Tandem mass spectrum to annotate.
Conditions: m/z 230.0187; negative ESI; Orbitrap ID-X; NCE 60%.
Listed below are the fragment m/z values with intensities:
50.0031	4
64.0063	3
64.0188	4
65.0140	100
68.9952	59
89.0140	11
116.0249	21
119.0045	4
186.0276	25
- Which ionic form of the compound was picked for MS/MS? [M-H]-
- Precursor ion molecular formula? C8H3F3N3O2-
- The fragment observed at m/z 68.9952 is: CF3-
- Name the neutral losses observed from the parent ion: CO2 (carbon dioxide) to 186.0276
- Which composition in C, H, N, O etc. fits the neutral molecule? C8H4F3N3O2
- Double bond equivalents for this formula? 7
- Molecular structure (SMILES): c1c(C(=O)O)nn2c(C(F)(F)F)ccnc12
